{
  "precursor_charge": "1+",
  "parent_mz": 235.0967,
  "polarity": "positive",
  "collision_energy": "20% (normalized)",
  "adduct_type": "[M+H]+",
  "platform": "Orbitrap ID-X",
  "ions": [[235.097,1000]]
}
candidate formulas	C13H14O4 (+0.9 ppm), C11H16F2OS (+1.8 ppm), C6H14N6O2S (-2.0 ppm), C8H15ClN4O2 (+4.6 ppm); 6 CHNOPSFCl formulas within 5 ppm
formula	C13H14O4
class	Benzopyrans / 1-benzopyrans
smiles	C1Cc2c(cc(OC)c3c2OC(C)CC3=O)O1
name	Antibiotic LL-D253gamma
